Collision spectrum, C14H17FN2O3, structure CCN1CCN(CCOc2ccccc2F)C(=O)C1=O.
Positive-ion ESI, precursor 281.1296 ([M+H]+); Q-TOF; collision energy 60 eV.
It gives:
**large, > 30 %** 70.065 [C4H8N+],91.054 [C7H7+],95.030 [C6H4F+],99.056 [C4H7N2O+],109.045 [C7H6F+],113.035 [C4H5N2O2+],113.071 [C5H9N2O+]
**medium, 5–30 %** 65.039 [C5H5+],68.050 [C4H6N+],69.045 [C3H5N2+],70.029 [C3H4NO+],72.045 [C3H6NO+],74.015 [C6H2+],75.023 [C6H3+],83.029 [C5H4F+],85.040 [C3H5N2O+],96.037 [C6H5F+],127.087 [C6H11N2O+],141.066 [C6H9N2O2+],169.097 [C8H13N2O2+]
CCS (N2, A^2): 159.3
